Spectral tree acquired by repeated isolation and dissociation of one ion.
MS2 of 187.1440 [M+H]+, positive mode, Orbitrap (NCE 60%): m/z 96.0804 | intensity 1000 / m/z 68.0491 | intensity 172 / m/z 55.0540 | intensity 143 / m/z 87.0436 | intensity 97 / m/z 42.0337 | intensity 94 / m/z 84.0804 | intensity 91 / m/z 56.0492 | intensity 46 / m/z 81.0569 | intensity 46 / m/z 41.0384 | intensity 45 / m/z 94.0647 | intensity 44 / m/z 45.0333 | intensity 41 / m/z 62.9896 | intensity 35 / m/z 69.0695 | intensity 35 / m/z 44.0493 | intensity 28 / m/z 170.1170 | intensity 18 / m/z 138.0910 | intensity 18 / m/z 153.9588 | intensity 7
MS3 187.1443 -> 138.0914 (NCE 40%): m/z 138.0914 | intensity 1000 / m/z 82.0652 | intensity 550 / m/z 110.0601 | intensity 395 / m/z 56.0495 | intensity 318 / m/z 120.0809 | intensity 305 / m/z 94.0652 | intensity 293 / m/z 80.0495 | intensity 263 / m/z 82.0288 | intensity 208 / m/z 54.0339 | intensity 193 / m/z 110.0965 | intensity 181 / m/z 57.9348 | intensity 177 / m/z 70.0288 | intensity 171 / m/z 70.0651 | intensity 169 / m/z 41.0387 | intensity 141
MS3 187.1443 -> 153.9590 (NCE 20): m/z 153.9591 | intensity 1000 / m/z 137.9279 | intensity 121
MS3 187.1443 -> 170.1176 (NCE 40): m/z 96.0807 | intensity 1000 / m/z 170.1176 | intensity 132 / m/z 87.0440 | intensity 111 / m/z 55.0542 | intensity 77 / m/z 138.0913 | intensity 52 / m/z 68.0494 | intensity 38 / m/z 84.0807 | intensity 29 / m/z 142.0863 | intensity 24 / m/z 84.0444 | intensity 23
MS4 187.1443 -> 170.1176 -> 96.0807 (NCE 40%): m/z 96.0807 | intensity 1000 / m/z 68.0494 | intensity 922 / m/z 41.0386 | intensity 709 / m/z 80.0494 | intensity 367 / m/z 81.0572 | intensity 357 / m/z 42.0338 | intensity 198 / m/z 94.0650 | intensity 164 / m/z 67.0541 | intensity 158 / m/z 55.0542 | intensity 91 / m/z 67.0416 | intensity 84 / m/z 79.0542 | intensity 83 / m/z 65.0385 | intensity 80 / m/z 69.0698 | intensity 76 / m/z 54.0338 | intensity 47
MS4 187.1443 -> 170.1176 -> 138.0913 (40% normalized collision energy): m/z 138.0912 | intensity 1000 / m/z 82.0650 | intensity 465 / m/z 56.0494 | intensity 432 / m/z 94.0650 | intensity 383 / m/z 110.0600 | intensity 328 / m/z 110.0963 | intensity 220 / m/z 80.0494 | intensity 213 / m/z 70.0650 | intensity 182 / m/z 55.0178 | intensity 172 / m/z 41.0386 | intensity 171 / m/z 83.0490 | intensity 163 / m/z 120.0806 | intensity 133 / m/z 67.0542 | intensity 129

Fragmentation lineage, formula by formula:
C9H19N2O2+ -(CH7NO)-> C8H12NO+
C9H19N2O2+ -(H3N)-> C9H16NO2+ -(C3H6O2)-> C6H10N+
C9H19N2O2+ -(H3N)-> C9H16NO2+ -(CH4O)-> C8H12NO+
1. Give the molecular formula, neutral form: C9H18N2O2
2. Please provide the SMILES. C1CCN(CCC(=O)OC)CC1N
